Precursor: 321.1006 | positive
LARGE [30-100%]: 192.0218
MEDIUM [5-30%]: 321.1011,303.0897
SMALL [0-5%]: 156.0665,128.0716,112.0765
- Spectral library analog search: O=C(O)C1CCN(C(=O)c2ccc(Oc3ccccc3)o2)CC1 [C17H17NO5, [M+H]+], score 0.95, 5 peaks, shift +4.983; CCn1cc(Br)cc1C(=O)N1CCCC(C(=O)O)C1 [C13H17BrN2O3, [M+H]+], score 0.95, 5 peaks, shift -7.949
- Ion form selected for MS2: [M+H]+
- Molecule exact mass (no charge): 320.0928
- Possible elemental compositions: C7H19ClFN6O3P (+1.4 ppm), C16H17ClN2O3 (+1.7 ppm), C14H19ClF2N2S (+2.4 ppm), C14H21FO3S2 (+5.3 ppm), C8H22Cl2N6OS (-6.1 ppm); 74 CHNOPSFCl formulas within 10 ppm
- Predicted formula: C16H17ClN2O3
- Can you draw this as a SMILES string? Cn1c(C(=O)N2CCCC(C(=O)O)C2)c(Cl)c2ccccc21
- Which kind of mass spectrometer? Bruker timsTOF Pro 2
- CE: 20 eV
- Collision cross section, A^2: 168.1
